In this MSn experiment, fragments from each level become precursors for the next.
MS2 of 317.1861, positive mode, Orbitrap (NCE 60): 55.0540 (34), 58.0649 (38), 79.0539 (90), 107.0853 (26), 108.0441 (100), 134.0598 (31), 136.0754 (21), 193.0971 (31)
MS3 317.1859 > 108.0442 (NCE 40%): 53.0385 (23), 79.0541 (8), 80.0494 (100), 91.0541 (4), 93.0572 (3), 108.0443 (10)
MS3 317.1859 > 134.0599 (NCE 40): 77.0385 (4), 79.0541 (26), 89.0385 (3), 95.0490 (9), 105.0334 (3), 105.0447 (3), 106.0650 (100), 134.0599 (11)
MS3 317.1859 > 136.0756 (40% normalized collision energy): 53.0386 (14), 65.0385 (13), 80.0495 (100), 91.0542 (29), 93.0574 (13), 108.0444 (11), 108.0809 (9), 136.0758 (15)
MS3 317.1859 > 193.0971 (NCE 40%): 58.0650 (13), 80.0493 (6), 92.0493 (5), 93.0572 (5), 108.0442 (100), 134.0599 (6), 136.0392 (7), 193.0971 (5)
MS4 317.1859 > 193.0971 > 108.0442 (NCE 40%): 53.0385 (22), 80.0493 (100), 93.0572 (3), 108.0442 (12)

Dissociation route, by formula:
C18H25N2O3+ -(C12H19NO2)-> C6H6NO+
C18H25N2O3+ -(C10H17NO2)-> C8H8NO+
C18H25N2O3+ -(C10H15NO2)-> C8H10NO+
C18H25N2O3+ -(C8H12O)-> C10H13N2O2+ -(C4H7NO)-> C6H6NO+
Question: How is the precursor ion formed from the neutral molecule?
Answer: [M+H]+
Question: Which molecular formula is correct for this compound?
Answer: C18H24N2O3
Question: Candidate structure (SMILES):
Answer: CN1CCOc2ccc(NC(=O)CCC3CCCC3)cc2C1=O
